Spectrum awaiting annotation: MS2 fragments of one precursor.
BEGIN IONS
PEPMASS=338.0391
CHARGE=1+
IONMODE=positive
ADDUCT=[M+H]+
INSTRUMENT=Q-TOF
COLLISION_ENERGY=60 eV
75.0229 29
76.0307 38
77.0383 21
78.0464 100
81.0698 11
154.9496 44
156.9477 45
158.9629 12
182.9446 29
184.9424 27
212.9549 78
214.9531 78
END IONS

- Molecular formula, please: C15H16BrNO3
- Compound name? N-[(7-bromo-1,3-dioxaindan-5-yl)methyl]cyclohex-3-ene-1-carboxamide
- Tentative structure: O=C(NCc1cc(Br)c2c(c1)OCO2)C1CC=CCC1
